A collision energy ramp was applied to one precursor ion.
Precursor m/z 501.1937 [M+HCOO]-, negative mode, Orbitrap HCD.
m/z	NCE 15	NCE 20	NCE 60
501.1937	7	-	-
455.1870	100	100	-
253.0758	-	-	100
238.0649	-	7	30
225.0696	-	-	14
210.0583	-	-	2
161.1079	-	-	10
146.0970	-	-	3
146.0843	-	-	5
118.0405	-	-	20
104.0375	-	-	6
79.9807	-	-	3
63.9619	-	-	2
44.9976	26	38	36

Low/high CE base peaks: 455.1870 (C22H27N6O3S-) / 253.0758 (C10H13N4O2S-).
Fragments	455.1870 C22H27N6O3S-; 253.0758 C10H13N4O2S-; 238.0649 C10H12N3O2S-; 118.0405 C6H4N3-
Formula	C22H28N6O3S
Name	1-{[1-(BUTAN-2-YL)-1H-1,2,3-BENZOTRIAZOL-5-YL]SULFONYL}-N-[(PYRIDIN-3-YL)METHYL]PIPERIDINE-4-CARBOXAMIDE
Smiles	C(C)(CC)n1nnc2cc(S(=O)(=O)N3CCC(C(=O)NCc4cccnc4)CC3)ccc21
